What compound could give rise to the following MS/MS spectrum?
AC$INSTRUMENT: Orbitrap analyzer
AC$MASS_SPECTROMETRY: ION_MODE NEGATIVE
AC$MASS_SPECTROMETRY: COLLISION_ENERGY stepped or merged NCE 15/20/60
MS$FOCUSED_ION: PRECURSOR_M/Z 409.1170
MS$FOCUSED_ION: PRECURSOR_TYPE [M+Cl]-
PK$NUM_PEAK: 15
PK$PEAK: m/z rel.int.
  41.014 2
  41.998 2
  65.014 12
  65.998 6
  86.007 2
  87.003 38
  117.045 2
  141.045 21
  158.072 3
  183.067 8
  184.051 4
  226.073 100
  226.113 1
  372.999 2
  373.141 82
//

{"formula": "C20H18N6O2", "smiles": "NC(=O)CC(Nc1nc2c(cnn2-c2ccccc2)c(=O)[nH]1)c1ccccc1"}
